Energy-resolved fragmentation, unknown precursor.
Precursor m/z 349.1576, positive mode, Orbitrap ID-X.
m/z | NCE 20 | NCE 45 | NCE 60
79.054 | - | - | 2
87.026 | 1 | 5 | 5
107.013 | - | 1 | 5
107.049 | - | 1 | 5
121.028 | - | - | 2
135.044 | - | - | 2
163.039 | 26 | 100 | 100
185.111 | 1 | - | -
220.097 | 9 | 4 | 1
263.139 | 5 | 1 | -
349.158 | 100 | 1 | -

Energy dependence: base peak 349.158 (C18H25N2O3S+) at low CE -> 163.039 (C9H7O3+) at high CE.
ADDUCT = [M+H]+
FRAGMENTS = 163.039 C9H7O3+
FORMULA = C18H24N2O3S
SMILES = O=C(c1cccc2c1OCCO2)N1CCCN(C2CCSC2)CC1
